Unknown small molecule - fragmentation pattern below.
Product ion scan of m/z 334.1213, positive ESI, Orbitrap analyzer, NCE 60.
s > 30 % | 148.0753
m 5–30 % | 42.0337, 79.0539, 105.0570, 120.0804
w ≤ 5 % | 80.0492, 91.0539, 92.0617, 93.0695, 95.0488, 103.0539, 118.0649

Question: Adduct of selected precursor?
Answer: [M+H]+
Question: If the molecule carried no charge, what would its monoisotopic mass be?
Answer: 333.1147
Question: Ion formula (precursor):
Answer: C16H20N3O3S+
Question: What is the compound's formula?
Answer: C16H19N3O3S
Question: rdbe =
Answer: 9
Question: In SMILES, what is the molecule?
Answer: CCOC(=O)c1sc(NC(=O)c2ccc(N(C)C)cc2)nc1C
